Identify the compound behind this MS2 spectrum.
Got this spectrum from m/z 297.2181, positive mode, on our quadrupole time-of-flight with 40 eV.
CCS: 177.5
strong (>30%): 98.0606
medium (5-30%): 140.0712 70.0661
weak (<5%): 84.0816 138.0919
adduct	[M+H]+
neutral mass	296.2100
precursor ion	C16H29N2O3+
fragments	140.0712 C7H10NO2+; 98.0606 C5H8NO+; 70.0661 C4H8N+
diagnostic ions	84.0816 = tetrahydropyridinium (piperidine type), 70.0661 = pyrrolinium (proline/pyrrolidine immonium)
formula	C16H28N2O3
rdbe	4
groups	amide; lactam; piperidine
smiles	CC(C)COC1CCN(C(=O)CCN2CCCC2=O)CC1
